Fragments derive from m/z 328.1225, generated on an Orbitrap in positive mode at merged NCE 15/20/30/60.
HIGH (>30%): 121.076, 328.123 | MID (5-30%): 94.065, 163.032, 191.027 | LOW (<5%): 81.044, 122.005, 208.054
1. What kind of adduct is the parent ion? [M+H]+
2. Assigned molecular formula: C16H17N5OS
3. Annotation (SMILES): Cc1nc(-n2cccc2)sc1C(=O)NC1CCn2nccc2C1
